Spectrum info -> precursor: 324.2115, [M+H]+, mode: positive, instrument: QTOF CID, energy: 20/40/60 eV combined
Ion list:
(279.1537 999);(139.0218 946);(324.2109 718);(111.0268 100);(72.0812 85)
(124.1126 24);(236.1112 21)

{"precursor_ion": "C17H30N3OS+", "formula": "C17H29N3OS", "groups": "amide, tertiary amine, piperidine, thiophene", "smiles": "CN(C)CCN1CCC(CNC(=O)c2cc(C)sc2C)CC1"}
